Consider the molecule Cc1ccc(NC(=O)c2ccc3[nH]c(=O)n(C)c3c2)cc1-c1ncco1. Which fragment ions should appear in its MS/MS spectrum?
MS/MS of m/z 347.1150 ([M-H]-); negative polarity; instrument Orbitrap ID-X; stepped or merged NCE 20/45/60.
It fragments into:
mass_to_charge = [68.0139, 131.0615, 132.0329, 146.0485, 147.0560, 173.0718, 347.1148]
rel = [20, 35, 409, 38, 999, 55, 897]
annotation = ["C3H2NO-", "C8H7N2-", "C7H4N2O-", "C8H6N2O-", "C8H7N2O-", "C10H9N2O-", "C19H15N4O3-"]
